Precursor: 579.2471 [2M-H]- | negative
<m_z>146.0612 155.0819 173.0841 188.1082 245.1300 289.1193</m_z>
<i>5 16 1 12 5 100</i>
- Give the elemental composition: C15H18N2O4
- Enter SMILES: CNC(=O)C1(C(=O)N(C)Cc2ccc(C(=O)O)cc2)CC1
- Instrument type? Bruker timsTOF Pro 2
- Collision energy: stepped 20/40/60 eV
- CCS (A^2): 237.6
